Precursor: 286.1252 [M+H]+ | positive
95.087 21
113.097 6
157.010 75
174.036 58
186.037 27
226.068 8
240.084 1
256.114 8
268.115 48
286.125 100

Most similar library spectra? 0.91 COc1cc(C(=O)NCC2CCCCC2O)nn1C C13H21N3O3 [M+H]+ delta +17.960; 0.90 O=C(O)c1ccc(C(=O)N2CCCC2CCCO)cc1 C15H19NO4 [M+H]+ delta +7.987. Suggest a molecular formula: C14H17F2NO3. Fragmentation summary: 268.115 C14H16F2NO2+; 186.037 C8H6F2NO2+; 174.036 C7H6F2NO2+; 157.010 C7H3F2O2+; 95.087 C7H11+. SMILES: c1(F)ccc(O)c(F)c1C(=O)NCCC1CCCCO1. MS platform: Bruker timsTOF Pro 2. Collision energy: 20 eV. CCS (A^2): 160.3.
